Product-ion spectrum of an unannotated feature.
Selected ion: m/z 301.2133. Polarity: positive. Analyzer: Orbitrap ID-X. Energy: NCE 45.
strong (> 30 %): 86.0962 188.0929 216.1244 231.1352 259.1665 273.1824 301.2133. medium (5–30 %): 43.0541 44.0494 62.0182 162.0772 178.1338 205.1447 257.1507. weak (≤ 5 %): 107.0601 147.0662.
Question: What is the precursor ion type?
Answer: [M+H]+
Question: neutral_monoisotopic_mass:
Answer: 300.2062
Question: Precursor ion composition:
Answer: C16H25N6+
Question: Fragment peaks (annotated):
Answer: 273.1824 C14H21N6+, 259.1665 C13H19N6+, 231.1352 C11H15N6+, 216.1244 C11H14N5+, 188.0929 C9H10N5+
Question: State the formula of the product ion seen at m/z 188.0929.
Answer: C9H10N5+
Question: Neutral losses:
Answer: C2H4 (ethylene) to 273.1824; C3H6 (propene) to 259.1665
Question: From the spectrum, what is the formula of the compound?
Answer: C16H24N6
Question: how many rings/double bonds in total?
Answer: 8
Question: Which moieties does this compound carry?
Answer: tertiary amine, aniline nitrogen, piperazine
Question: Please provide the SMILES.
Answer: CC(C)N1CCN(c2ccc3nnc(C4CCC4)n3n2)CC1
Question: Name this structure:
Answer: 1-{3-CYCLOBUTYL-[1,2,4]TRIAZOLO[4,3-B]PYRIDAZIN-6-YL}-4-(PROPAN-2-YL)PIPERAZINE
